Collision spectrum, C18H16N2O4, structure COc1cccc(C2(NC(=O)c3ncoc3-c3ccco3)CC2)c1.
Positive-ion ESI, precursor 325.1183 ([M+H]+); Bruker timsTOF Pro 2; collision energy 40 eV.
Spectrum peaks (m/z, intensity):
78.034:85 91.055:125 95.014:32 106.030:999 115.055:43 117.071:34 132.058:42 134.024:145 147.081:38 162.020:739
